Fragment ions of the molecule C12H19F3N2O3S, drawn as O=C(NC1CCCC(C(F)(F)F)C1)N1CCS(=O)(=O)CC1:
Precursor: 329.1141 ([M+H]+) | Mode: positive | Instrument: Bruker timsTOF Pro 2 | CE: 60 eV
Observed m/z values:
strong (>30%): 78.9849 [CH3O2S+] 111.0603 [C7H8F+] 136.0424 [C4H10NO2S+]
medium (5-30%): 77.0192 [C3H3F2+] 83.0284 [C5H4F+] 83.0302 91.0540 95.0276 103.0358 [C5H5F2+] 107.0137 107.0170 [C3H7O2S+] 109.0446 [C7H6F+] 131.0649 131.0681 [C7H9F2+] 173.0943
weak (<5%): 67.0547 [C5H7+] 70.0284 [C3H4NO+] 78.0437 138.0369 138.0397
